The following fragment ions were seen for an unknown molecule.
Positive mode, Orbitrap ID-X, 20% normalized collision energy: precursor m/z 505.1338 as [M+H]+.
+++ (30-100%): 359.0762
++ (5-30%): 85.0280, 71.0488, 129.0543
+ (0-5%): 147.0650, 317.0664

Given [M+H]+, one obtains M = 505.1338 - 1.0073 = 504.1265 Da.
261 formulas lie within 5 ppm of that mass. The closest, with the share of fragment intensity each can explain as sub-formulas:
C18H17FN10O7 -0.1 ppm, 100%
C14H22F2N6O12 +0.3 ppm, 100%
C24H24O12 -0.5 ppm, 100%
Result: C24H24O12 (-0.5 ppm, RDBE 13). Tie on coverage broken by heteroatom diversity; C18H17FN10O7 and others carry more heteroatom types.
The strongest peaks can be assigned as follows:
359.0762 C18H15O8+, loss of an anhydro-deoxyhexose (C6H10O4)
129.0543 C6H9O3+, loss of C18H16O9
85.0280 C4H5O2+, loss of C20H20O10
71.0488 C4H7O+, loss of C20H18O11
Suggested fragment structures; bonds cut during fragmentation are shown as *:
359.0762 *Oc1c(-c2ccc(O)cc2)oc2c(OC(C)=O)c(OC)cc(O)c2c1=O
85.0280 *C(C)C(O)C(*)O
Match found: C24H24O12 / COc1cc(O)c2c(=O)c(OC3OC(C)C(O)C(O)C3O)c(-c3ccc(O)cc3)oc2c1OC(C)=O
